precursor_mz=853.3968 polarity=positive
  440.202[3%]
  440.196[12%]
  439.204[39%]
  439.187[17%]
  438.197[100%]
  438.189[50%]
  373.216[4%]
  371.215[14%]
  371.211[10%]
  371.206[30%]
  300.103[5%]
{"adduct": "[2M+Na]+", "formula": "C21H29N5O2S", "smiles": "Cc1cccc(-n2c(SCCNC(=O)C3CCCC3)nnc2N2CCOCC2)c1", "instrument": "Bruker timsTOF Pro 2", "collision_energy": "60 eV", "ccs": "288.2"}
